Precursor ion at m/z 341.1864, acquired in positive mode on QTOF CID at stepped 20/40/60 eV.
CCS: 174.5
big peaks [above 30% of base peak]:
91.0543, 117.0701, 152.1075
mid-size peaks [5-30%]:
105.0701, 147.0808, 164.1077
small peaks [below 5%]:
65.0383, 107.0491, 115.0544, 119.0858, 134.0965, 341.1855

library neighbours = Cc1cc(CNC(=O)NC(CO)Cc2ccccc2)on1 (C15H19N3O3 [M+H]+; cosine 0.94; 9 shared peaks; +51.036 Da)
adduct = [M+H]+
neutral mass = 340.1787
formula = C20H24N2O3
rdbe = 10
smiles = CC(NC(=O)NC(CO)Cc1ccccc1)C1COc2ccccc21
